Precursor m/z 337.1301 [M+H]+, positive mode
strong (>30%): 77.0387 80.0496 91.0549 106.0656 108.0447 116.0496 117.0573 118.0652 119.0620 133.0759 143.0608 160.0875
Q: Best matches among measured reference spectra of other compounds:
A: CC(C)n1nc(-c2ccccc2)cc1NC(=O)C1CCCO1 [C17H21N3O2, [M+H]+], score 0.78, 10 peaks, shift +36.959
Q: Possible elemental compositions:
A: C18H16N4O3 (+1.7 ppm), C10H17F5N4O3 (+2.2 ppm), C15H22F2O4S (+6.4 ppm), C15H26ClO4P (-8.6 ppm); 68 CHNOPSFCl formulas within 10 ppm
Q: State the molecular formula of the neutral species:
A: C18H16N4O3
Q: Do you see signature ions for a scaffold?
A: 77.0387 = phenyl
Q: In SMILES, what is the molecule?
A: CC(=O)Nc1ccc(O)c(C(=O)Nc2ccn(-c3ccccc3)n2)c1
Q: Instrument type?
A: Bruker timsTOF Pro 2
Q: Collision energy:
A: 60 eV
Q: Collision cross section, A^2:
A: 185.3
